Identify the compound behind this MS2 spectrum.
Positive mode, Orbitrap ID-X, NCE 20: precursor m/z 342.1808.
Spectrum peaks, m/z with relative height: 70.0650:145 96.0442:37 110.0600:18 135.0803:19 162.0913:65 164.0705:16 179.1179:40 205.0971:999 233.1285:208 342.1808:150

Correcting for [M+H]+, the parent compound comes out at 342.1808 - 1.0073 = 341.1735 Da.
We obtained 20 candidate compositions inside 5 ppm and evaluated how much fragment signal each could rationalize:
C19H23N3O3 -1.2 ppm, 100%
C14H24ClN7O +1.3 ppm, 99%
C13H24N7O2P +1.8 ppm, 100%
C12H20FN9O2 +3.3 ppm, 100%
C16H24FN3O4 -4.6 ppm, 100%
Rather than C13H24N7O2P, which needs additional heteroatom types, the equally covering C19H23N3O3 is selected (-1.2 ppm, RDBE 10).
My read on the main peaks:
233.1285 C13H17N2O2+, loss of C6H7NO
205.0971 C11H13N2O2+, loss of C8H11NO
179.1179 C10H15N2O+, loss of C9H9NO2
162.0913 C10H12NO+, loss of C9H12N2O2
96.0442 C5H6NO+, loss of C14H18N2O2
70.0650 C4H8N+, loss of C15H16N2O3; pyrrolinium (proline/pyrrolidine immonium)
These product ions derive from CCOc1ccccc1NC(=O)N1CCC(Oc2ccc(C)cn2)C1, molecular formula C19H23N3O3.
